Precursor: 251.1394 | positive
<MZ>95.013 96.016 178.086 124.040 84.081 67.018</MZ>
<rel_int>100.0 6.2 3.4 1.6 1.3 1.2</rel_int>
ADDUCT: [M+H]+
CANDIDATE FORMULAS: C13H18N2O3 (+1.5 ppm), C10H19FN2O4 (-3.0 ppm), C8H19ClN6O (+4.9 ppm); 10 CHNOPSFCl formulas within 10 ppm
FORMULA: C13H18N2O3
FRAGMENTS: 178.086 C10H12NO2+; 95.013 C5H3O2+
GROUPS: amide; piperidine; furan
SMILES: CCC(=O)NC1CCN(C(=O)c2ccoc2)CC1
NAME: N-[1-(furan-3-carbonyl)piperidin-4-yl]propanamide
INSTRUMENT: Bruker timsTOF Pro 2
COLLISION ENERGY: 40 eV
CCS: 154.8
